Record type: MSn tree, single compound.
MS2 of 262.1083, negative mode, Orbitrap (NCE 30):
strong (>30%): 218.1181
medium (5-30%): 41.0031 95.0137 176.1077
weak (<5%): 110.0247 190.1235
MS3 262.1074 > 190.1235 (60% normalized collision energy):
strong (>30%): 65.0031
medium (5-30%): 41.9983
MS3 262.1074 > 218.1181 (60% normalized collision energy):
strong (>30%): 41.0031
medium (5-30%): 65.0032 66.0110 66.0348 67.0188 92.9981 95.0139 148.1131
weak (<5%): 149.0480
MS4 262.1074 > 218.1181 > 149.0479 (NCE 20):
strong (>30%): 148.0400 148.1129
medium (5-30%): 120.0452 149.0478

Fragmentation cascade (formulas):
C14H16NO4- -(C2O3)-> C12H16NO-
C14H16NO4- -(CO2)-> C13H16NO2- -(C5H9)-> C8H7NO2-
1. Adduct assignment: [M-H]-
2. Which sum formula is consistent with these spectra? C14H17NO4
3. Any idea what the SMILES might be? C1CCC2CN(C(=O)c3ccc(C(=O)O)o3)CC2C1
